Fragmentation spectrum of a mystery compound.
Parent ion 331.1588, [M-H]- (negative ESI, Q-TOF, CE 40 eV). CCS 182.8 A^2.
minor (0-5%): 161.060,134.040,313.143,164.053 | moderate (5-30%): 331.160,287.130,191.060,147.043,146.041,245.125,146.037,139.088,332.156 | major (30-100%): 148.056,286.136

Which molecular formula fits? C17H21FN4O2
Structural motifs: amide, tertiary amine, benzene ring, indole, piperidine, aryl fluoride
What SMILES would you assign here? NC(=O)CN1CCCC(NC(=O)Cc2c[nH]c3cc(F)ccc23)C1
Name: N-[1-(carbamoylmethyl)piperidin-3-yl]-2-(6-fluoro-1H-indol-3-yl)acetamide
